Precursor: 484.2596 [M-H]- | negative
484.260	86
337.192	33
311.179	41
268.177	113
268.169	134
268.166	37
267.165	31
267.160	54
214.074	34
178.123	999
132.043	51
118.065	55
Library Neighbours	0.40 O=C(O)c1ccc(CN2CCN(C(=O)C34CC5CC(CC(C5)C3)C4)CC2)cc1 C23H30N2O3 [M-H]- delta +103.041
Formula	C30H35N3O3
Smiles	O=C(NC1CCN(Cc2ccccc2)C1=O)c1ccc(CNC(=O)C23CC4CC(CC(C4)C2)C3)cc1
Instrument	Bruker timsTOF Pro 2
Collision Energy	60 eV
Ccs	241.2
